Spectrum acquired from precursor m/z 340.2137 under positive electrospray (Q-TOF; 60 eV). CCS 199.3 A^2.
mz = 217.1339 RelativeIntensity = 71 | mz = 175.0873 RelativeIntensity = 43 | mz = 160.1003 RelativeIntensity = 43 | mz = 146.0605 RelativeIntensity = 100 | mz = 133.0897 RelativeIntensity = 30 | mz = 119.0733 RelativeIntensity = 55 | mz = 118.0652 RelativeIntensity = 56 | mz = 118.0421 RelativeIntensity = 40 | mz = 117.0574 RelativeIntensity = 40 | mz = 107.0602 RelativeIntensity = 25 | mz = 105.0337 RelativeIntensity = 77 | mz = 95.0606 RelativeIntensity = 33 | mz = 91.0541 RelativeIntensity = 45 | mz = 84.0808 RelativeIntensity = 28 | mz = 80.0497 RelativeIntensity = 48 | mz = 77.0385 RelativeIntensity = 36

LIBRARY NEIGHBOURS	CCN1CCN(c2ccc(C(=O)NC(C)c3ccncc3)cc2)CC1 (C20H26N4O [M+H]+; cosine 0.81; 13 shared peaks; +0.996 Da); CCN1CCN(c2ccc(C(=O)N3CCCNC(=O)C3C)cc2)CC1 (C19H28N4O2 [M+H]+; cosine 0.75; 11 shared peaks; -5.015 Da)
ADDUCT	[M+H]+
CANDIDATE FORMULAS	C19H25N5O (+1.5 ppm), C13H27F2N5O3 (-5.2 ppm), C13H30ClN5O3 (+8.0 ppm), C17H35Cl2NO (-9.3 ppm); 22 CHNOPSFCl formulas within 10 ppm
FORMULA	C19H25N5O
DIAGNOSTIC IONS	105.0337 = benzoyl, 77.0385 = phenyl
GROUPS	amide; tertiary amine; aniline nitrogen; benzene ring; piperazine; pyrazole
SMILES	CCN1CCN(c2ccc(C(=O)N3CCc4[nH]ncc4C3)cc2)CC1
